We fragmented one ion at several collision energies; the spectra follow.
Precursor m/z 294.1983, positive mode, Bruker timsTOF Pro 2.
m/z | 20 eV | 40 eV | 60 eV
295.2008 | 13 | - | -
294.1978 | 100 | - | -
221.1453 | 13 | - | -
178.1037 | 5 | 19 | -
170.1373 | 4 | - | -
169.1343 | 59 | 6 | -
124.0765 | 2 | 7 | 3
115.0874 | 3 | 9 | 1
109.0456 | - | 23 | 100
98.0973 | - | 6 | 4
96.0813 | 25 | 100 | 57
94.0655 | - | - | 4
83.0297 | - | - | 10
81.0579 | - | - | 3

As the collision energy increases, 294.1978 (C16H25FN3O+) gives way to 109.0456 (C7H6F+) as the dominant ion.
- Which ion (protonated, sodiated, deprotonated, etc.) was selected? [M+H]+
- Peak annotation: 221.1453 C13H18FN2+, 178.1037 C11H13FN+, 169.1343 C9H17N2O+, 109.0456 C7H6F+, 96.0813 C6H10N+
- Neutral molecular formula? C16H24FN3O
- Library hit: 2-(4-{[(2-fluorophenyl)methyl]amino}piperidin-1-yl)-N,N-dimethylacetamide
- What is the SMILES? CN(C)C(=O)CN1CCC(NCc2ccccc2F)CC1
